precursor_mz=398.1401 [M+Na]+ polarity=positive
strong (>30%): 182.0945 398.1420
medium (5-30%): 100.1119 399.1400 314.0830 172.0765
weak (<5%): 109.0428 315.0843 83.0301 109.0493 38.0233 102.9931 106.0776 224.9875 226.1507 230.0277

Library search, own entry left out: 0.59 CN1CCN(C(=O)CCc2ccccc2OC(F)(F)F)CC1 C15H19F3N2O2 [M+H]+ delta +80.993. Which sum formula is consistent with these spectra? C20H25NO4S. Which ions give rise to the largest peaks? 314.0830 C15H17NNaO3S+; 182.0945 C11H13NNa+. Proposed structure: C1(C(CO)N(Cc2ccccc2)S(=O)(=O)c2ccc(OC)cc2C)CC1. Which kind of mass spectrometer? Bruker timsTOF Pro 2. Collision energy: 40 eV. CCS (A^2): 189.7.
